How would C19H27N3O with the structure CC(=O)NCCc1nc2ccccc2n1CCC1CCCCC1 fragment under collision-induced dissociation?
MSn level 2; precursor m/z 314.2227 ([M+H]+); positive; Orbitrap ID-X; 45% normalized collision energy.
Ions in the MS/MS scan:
mass | 55.054 | 69.069 | 108.044 | 145.076 | 159.091 | 243.186 | 255.186 | 272.213 | 314.223
int | 21 | 62 | 28 | 156 | 51 | 30 | 1000 | 63 | 84
